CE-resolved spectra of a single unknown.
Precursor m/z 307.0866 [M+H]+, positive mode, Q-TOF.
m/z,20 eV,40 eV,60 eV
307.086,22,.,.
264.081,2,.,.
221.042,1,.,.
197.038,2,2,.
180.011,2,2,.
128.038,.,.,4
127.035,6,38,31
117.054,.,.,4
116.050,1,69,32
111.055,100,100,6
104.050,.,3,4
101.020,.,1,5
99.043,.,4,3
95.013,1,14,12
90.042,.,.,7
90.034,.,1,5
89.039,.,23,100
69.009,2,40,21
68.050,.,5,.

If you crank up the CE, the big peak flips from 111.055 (C5H7N2O+) to 89.039 (C7H5+).
Empirical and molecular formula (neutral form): C13H14N4O3S. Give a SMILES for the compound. N#Cc1c(C)cccc1S(=O)(=O)Nc1nnc(CCC)o1.
